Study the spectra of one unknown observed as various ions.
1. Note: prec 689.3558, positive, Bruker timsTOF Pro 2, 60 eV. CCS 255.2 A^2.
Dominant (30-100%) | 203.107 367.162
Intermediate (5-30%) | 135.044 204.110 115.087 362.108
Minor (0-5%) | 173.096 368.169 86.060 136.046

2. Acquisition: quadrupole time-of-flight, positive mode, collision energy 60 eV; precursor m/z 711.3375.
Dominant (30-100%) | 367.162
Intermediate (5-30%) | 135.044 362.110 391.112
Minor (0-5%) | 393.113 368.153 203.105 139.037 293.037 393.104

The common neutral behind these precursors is 344.1743 from 689.3558 as [2M+H]+; 344.1741 from 711.3375 as [2M+Na]+.
formula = C19H24N2O4
fragments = from the [2M+Na]+ precursor, 367.162 C19H24N2NaO4+, 203.105 C11H16NaO2+, 135.044 C8H7O2+
smiles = C1CCCCC1(C(=O)N1CCNC(=O)CC1)c1ccc2c(c1)OCO2
